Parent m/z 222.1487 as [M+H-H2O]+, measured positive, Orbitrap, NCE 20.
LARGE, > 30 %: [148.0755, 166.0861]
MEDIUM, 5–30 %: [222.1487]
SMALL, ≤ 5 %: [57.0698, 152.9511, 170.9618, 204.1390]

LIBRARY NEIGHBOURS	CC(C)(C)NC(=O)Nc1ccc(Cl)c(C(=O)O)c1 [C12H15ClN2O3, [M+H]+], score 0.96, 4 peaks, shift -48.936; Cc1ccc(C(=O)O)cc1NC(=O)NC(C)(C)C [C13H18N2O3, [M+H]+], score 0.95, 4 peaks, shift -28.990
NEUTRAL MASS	239.1521
CANDIDATE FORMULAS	C13H21NO3 (-0.6 ppm), C6H21N7OS (-3.5 ppm), C7H22N5O2P (+3.7 ppm); 5 CHNOPSFCl formulas within 5 ppm
FORMULA	C13H21NO3
PRECURSOR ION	C13H20NO2+
FRAGMENTS	166.0861 C9H12NO2+, 148.0755 C9H10NO+, 57.0698 C4H9+
DIAGNOSTIC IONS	57.0698 = butyl cation
GROUPS	phenol, alcohol, secondary amine, benzene ring
NAME	Salbutamol
SMILES	OC(CNC(C)(C)C)c1ccc(O)c(CO)c1
